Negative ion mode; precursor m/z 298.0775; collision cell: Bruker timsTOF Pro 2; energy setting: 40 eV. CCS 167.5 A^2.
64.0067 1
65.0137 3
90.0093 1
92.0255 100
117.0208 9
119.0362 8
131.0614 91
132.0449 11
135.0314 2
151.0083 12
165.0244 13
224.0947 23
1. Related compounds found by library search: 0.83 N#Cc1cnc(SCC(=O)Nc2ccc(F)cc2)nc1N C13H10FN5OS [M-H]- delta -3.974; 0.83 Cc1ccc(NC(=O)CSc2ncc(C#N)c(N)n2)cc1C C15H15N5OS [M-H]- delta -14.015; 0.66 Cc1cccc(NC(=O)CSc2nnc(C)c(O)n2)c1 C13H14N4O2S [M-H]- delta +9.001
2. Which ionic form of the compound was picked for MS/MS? [M-H]-
3. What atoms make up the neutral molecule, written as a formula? C14H13N5OS
4. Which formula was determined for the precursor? C14H12N5OS-
5. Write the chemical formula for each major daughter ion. 165.0244 C6H5N4S-, 151.0083 C5H3N4S-, 132.0449 C8H6NO-, 119.0362 C5H3N4-, 117.0208 C5HN4-, 92.0255 C4H2N3-
6. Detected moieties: amide; nitrile; thioether; benzene ring; pyrimidine
7. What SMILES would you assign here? S(CC(=O)Nc1cccc(C)c1)c1ncc(C#N)c(N)n1
